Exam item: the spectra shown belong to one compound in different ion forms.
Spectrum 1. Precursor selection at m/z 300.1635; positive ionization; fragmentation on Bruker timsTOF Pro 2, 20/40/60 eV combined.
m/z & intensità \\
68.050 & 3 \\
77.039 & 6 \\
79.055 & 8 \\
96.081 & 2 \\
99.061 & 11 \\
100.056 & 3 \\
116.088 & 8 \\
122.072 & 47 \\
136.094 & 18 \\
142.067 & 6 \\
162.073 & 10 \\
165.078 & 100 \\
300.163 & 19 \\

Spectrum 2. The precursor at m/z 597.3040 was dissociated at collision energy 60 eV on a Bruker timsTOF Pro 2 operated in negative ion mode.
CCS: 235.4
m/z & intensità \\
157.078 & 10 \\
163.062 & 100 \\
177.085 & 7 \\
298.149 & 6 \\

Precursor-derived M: 299.1562 from 300.1635 as [M+H]+; 299.1556 from 597.3040 as [2M-H]-.
- Anyone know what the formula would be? C13H19F2N5O
- Identify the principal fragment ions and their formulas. from the [M+H]+ precursor, 165.078 C7H9N4O+; 162.073 C7H10F2NO+; 136.094 C6H12F2N+; 122.072 C6H8N3+; 99.061 C6H8F+
- In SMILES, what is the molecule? CC1CN(C(=O)NCc2nc(C3CC3)n[nH]2)CCC1(F)F
- Structure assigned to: N-[(3-cyclopropyl-1H-1,2,4-triazol-5-yl)methyl]-4,4-difluoro-3-methylpiperidine-1-carboxamide
